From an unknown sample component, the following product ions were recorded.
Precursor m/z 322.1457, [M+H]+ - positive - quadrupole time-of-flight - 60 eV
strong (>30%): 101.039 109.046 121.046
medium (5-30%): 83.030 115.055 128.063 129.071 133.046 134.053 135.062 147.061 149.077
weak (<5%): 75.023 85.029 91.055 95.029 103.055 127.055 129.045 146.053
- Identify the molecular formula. C17H20FNO4
- Predicted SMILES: C1(CC(=O)O)CN(C(=O)C2(c3ccc(F)cc3)CCC2)CCO1
